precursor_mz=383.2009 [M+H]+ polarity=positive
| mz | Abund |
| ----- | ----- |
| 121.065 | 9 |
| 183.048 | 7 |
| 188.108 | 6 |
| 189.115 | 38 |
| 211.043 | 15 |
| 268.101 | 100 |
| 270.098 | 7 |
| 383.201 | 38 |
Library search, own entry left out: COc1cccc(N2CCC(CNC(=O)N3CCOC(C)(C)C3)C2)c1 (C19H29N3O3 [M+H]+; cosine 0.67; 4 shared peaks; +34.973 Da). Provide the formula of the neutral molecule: C19H30N2O4S. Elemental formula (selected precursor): C19H31N2O4S+. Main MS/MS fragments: 268.101 C13H18NO3S+, 211.043 C10H11O3S+, 189.115 C12H15NO+, 188.108 C12H14NO+, 183.048 C9H11O2S+. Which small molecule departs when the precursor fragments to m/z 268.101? C6H13NO. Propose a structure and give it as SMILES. Cc1cc(S(C)(=O)=O)cc(C(=O)N(C)CCN2CC(C)OC(C)C2)c1C. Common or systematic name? N-{2-[(2R,6S)-2,6-dimethylmorpholin-4-yl]ethyl}-5-methanesulfonyl-N,2,3-trimethylbenzamide. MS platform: Bruker timsTOF Pro 2. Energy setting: 20/40/60 eV combined. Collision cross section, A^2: 198.8.
